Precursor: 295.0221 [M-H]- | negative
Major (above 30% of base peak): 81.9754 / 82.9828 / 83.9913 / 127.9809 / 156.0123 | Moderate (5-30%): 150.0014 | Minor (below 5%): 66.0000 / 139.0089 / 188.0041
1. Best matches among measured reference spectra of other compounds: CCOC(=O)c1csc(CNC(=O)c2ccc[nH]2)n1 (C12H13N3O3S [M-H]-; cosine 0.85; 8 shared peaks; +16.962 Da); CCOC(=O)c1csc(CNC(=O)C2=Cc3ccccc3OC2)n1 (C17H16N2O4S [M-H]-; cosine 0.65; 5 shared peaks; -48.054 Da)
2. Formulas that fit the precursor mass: C12H12N2O3S2 (+1.5 ppm), C10H13ClO8 (-1.8 ppm), C17H9FO2S (-4.6 ppm), C14H13ClO3S (+6.7 ppm); 73 CHNOPSFCl formulas within 10 ppm
3. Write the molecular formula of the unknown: C12H12N2O3S2
4. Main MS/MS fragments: 156.0123 C6H6NO2S-, 127.9809 C4H2NO2S-, 81.9754 C3NS-
5. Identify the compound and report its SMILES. CCOC(=O)c1csc(CNC(=O)c2ccsc2)n1
6. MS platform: Bruker timsTOF Pro 2
7. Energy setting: 40 eV
8. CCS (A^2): 172.0
